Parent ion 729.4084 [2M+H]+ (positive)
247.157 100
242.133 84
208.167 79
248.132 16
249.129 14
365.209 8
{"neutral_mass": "364.2012", "formula": "C20H24N6O", "name": "2-(2H-indazol-2-yl)-1-(2-{5H,6H,7H,8H-[1,2,4]triazolo[4,3-a]pyridin-3-yl}piperidin-1-yl)ethan-1-one", "smiles": "C(=O)(Cn1cc2ccccc2n1)N1CCCCC1c1nnc2n1CCCC2", "instrument": "Bruker timsTOF Pro 2", "collision_energy": "60 eV", "ccs": "253.0"}
